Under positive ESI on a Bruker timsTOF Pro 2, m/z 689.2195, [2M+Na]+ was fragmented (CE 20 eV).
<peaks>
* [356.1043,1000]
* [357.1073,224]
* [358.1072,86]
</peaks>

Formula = C16H19N3O3S
